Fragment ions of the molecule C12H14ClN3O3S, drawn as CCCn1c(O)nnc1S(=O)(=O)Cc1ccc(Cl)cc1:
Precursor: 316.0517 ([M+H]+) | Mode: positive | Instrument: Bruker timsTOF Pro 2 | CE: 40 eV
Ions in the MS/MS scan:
<pre>
{"mz": 89.0383, "int": 6}
{"mz": 98.0351, "int": 46}
{"mz": 98.9999, "int": 2}
{"mz": 125.0156, "int": 100}
{"mz": 210.0436, "int": 18}
</pre>
CCS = 164.8
